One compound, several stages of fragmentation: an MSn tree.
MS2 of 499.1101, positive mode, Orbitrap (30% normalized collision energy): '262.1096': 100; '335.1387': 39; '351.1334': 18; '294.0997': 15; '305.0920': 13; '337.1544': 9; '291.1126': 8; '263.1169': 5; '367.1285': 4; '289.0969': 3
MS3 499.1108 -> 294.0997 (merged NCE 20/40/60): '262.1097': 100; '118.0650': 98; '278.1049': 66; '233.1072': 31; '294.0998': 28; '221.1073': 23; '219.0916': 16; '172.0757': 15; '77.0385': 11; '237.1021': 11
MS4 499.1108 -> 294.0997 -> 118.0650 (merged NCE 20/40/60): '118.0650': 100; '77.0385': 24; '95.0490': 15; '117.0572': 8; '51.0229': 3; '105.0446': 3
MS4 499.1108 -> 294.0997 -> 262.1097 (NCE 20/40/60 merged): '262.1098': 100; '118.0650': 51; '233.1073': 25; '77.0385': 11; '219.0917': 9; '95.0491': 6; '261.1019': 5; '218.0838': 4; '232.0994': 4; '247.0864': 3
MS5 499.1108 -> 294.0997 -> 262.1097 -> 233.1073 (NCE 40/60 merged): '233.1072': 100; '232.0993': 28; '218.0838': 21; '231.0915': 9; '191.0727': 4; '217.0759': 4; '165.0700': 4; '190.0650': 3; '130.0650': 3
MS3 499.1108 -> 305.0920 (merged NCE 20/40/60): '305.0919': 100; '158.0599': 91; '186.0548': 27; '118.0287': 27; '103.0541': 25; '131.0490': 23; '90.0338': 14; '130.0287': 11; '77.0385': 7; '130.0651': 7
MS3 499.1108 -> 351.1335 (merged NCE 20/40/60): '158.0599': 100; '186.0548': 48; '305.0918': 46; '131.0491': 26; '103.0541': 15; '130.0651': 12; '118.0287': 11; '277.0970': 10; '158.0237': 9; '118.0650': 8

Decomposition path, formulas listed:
C23H23N4O5S2+ -(C5H10N2O2S2)-> C18H13N2O3+
What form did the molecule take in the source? [M+H]+
Which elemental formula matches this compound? C23H22N4O5S2
Inferred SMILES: CCOC(=O)C1(C)C=C(Nc2ccc(S(=O)(=O)Nc3nccs3)cc2)C(=O)N1c1ccccc1
